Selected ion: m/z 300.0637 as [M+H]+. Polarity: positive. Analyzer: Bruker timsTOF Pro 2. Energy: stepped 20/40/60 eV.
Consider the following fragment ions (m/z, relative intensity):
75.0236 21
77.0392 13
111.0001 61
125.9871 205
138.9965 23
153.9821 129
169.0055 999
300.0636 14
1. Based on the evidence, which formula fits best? C13H14ClNO5
2. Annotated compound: 4-(2-chloro-6-methoxybenzoyl)morpholine-2-carboxylic acid
3. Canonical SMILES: COc1cccc(Cl)c1C(=O)N1CCOC(C(=O)O)C1
